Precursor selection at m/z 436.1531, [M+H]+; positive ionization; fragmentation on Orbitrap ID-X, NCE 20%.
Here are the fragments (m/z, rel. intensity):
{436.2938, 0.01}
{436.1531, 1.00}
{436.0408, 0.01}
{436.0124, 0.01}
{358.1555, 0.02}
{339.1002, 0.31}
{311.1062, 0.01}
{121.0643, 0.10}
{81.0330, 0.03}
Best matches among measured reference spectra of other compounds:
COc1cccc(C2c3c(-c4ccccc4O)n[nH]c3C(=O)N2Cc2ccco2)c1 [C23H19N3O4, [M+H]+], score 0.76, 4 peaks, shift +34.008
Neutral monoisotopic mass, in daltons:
435.1462
MolecularFormula:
C23H22ClN5O2
Product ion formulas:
339.1002 C18H16ClN4O+; 81.0330 C5H5O+
Name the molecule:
1-[2-(2-CHLOROPHENYL)PYRAZOLO[1,5-A]PYRAZIN-4-YL]-N-[(FURAN-2-YL)METHYL]PIPERIDINE-3-CARBOXAMIDE
Structural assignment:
O=C(NCc1ccco1)C1CCCN(c2nccn3nc(-c4ccccc4Cl)cc23)C1
